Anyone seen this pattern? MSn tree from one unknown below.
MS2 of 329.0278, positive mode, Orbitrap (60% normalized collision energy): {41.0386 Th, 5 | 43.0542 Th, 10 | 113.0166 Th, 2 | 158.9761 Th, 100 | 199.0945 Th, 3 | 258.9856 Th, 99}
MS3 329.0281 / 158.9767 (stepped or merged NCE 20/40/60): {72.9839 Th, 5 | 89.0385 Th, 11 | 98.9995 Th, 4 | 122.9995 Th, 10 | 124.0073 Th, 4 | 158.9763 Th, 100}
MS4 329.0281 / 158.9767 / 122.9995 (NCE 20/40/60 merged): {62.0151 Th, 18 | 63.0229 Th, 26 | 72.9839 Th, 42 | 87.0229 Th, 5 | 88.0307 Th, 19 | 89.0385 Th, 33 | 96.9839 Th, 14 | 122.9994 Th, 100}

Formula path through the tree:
C14H15Cl2N2OS+, minus C7H10N2OS gives C7H5Cl2+, minus ClH gives C7H4Cl+
Which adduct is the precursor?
[M+H]+
Predicted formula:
C14H14Cl2N2OS
What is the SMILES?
s1c(Cc2cccc(Cl)c2Cl)cnc1NC(=O)C(C)C
